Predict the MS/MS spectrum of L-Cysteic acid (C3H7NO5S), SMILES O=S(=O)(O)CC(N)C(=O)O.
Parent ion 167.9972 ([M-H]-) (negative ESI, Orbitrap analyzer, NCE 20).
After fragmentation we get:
30-100%: 167.9974 [C3H6NO5S-] 80.9653 [HO3S-] 150.9709 [C3H3O5S-]
5-30%: 71.0139 [C3H3O2-] 86.0248 [C3H4NO2-]
